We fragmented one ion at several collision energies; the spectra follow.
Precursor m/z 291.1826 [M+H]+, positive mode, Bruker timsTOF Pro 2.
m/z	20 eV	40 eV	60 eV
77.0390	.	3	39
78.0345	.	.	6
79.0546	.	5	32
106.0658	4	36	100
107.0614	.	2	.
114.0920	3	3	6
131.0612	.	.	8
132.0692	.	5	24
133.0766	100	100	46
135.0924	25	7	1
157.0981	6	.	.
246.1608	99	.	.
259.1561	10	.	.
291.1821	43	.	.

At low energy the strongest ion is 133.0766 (C8H9N2+), but at high energy 106.0658 (C7H8N+) outgrows it.
- MolecularFormula: C15H22N4O2
- Elucidated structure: COCC1(C(N)=O)CCCN1Cc1cnc(C2CC2)nc1
- Compound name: 1-[(2-cyclopropylpyrimidin-5-yl)methyl]-2-(methoxymethyl)pyrrolidine-2-carboxamide
